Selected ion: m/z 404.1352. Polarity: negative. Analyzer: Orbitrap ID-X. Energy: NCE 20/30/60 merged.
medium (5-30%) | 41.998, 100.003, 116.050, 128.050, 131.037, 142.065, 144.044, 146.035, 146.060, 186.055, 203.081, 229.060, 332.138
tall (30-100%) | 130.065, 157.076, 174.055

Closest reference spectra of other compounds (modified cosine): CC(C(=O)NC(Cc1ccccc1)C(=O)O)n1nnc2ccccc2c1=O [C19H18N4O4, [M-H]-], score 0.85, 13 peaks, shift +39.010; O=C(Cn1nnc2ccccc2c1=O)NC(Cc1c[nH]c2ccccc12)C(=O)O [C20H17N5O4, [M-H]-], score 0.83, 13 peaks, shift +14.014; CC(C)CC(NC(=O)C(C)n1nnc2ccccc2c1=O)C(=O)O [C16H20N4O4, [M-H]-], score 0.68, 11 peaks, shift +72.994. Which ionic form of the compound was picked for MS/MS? [M-H]-. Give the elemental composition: C21H19N5O4. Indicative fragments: 41.998 = cyanate. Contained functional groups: carboxylic acid; amide; benzene ring; indole. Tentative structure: CC(C(=O)NC(Cc1c[nH]c2ccccc12)C(=O)O)n1nnc2ccccc2c1=O.
